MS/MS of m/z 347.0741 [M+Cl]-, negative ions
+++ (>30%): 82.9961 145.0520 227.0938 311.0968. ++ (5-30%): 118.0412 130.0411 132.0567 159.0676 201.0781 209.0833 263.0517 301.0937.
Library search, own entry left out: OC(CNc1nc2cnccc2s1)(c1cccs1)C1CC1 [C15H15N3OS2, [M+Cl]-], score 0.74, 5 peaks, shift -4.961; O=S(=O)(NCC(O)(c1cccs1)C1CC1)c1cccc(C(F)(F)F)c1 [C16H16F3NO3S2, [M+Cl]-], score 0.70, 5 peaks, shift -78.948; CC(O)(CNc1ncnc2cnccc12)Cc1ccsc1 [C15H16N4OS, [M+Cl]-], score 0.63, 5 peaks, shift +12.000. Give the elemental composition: C16H16N4OS. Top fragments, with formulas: 311.0968 C16H15N4OS-, 227.0938 C12H11N4O-, 159.0676 C8H7N4-, 145.0520 C7H5N4-, 82.9961 C4H3S-. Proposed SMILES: OC(CNc1ncnc2ncccc12)(c1cccs1)C1CC1. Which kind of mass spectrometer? Orbitrap ID-X, MSn scans merged into one pseudo-MS2. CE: stepped or merged NCE 15/20/40/60.
